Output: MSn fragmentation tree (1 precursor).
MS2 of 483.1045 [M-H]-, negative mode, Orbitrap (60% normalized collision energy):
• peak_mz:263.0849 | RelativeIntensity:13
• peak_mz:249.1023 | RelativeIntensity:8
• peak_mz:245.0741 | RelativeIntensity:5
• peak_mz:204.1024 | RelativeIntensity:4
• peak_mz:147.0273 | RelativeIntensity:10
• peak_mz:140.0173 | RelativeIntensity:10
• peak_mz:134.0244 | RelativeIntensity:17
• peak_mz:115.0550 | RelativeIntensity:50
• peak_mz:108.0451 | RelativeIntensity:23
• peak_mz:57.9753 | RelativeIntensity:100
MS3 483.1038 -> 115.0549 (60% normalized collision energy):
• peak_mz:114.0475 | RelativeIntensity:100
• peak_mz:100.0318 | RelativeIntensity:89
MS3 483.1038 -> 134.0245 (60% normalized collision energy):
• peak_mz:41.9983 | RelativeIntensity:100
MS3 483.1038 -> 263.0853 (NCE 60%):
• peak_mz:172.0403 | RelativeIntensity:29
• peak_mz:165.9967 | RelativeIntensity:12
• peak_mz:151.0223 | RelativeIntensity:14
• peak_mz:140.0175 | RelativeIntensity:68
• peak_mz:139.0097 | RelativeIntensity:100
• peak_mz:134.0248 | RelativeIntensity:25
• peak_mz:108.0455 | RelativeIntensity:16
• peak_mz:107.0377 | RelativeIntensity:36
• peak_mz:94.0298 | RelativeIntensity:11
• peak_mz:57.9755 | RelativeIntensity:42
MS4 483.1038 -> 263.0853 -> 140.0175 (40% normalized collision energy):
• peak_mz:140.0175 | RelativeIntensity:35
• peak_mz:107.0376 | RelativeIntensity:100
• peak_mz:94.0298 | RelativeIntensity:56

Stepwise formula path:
C24H23N2O5S2- -(C15H16N2O5S2)-> C9H7-
C24H23N2O5S2- -(C17H19NO3S2)-> C7H4NO2-
C24H23N2O5S2- -(C11H8O3S)-> C13H15N2O2S- -(C7H9NO)-> C6H6NOS-
Question: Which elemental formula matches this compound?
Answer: C24H24N2O5S2
Question: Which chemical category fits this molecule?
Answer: Benzene and substituted derivatives / Benzoic acids and derivatives
Question: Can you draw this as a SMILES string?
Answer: Cc1ccc(C=C2SC(=S)N(CCCCCC(=O)Nc3ccc(C(=O)O)c(O)c3)C2=O)cc1
